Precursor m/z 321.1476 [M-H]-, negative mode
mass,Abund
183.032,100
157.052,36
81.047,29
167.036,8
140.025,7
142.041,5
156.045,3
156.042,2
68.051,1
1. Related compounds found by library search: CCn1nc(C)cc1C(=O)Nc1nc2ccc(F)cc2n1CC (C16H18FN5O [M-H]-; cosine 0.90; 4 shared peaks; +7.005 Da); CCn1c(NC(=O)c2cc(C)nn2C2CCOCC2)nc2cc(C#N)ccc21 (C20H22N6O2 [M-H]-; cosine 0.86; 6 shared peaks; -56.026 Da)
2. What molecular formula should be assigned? C17H18N6O
3. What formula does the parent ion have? C17H17N6O-
4. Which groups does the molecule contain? amide; nitrile; benzene ring; imidazole; pyrazole
5. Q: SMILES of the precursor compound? CCn1nc(C)cc1C(=O)Nc1nc2cc(C#N)ccc2n1CC
6. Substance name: N-(5-cyano-1-ethyl-1H-1,3-benzodiazol-2-yl)-1-ethyl-3-methyl-1H-pyrazole-5-carboxamide
7. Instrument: Bruker timsTOF Pro 2
8. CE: 60 eV
9. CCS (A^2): 182.8
